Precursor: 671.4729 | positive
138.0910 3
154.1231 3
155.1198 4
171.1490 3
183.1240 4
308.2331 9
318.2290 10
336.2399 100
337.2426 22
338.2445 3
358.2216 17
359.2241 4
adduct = [2M+H]+
formula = C17H29N5O2
precursor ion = C34H59N10O4+
name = N-[(2S,3R)-2-tert-butyl-6-oxopiperidin-3-yl]-1-(3-methylbutyl)-1H-1,2,3-triazole-4-carboxamide
smiles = CC(C)CCn1cc(C(=O)NC2CCC(=O)NC2C(C)(C)C)nn1
instrument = Bruker timsTOF Pro 2
collision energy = 40 eV
ccs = 254.3
